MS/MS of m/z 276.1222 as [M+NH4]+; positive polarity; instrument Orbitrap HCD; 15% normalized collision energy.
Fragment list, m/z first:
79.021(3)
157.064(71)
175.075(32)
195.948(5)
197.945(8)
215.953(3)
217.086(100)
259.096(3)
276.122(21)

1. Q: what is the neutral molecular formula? C15H14O4
2. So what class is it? Naphthalenes
3. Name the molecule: Acetomenaphthone
4. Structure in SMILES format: CC(=O)Oc1cc(C)c(OC(C)=O)c2ccccc12
